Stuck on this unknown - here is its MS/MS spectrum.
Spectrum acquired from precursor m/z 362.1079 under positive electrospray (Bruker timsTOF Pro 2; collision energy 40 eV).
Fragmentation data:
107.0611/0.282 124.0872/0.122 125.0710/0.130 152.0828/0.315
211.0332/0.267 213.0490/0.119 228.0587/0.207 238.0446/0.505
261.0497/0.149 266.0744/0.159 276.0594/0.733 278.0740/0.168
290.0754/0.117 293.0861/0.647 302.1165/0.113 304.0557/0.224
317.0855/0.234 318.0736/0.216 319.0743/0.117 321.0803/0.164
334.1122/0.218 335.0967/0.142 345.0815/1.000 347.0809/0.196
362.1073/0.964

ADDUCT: [M+H]+
FORMULA: C19H15N5OS
NAME: 2-methyl-6-{5-phenylthieno[2,3-d]pyrimidin-4-yl}-5H,6H,7H-pyrrolo[3,4-d]pyrimidin-4-ol
SMILES: Cc1nc(O)c2c(n1)CN(c1ncnc3scc(-c4ccccc4)c13)C2
